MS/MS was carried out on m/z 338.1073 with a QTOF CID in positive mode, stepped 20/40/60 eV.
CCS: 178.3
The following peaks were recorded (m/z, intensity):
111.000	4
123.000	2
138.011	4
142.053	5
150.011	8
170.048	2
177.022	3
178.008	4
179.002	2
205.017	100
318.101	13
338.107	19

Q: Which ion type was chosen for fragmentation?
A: [M+H]+
Q: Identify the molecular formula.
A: C16H17ClFN3O2
Q: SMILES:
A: O=C(c1cnn(-c2ccc(Cl)cc2)c1)N1CCCC(F)(CO)C1
Q: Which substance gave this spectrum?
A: {1-[1-(4-chlorophenyl)-1H-pyrazole-4-carbonyl]-3-fluoropiperidin-3-yl}methanol
